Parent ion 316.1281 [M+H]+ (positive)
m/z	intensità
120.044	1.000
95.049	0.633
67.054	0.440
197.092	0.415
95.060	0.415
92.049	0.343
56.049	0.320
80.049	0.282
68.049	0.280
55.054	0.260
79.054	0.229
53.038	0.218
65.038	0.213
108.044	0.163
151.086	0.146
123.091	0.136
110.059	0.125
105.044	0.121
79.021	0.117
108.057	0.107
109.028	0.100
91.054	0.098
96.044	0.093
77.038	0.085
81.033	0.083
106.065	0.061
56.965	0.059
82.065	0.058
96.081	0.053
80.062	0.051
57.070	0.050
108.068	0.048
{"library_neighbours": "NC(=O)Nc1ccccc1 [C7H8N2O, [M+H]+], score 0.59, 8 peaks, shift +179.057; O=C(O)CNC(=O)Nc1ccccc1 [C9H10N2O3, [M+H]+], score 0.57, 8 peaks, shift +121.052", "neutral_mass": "315.1219", "formula": "C16H17N3O4", "smiles": "CCc1n[nH]c(=O)c(C(=O)Nc2ccc(C(=O)O)cc2)c1CC", "instrument": "Orbitrap ID-X", "collision_energy": "60% (normalized)"}
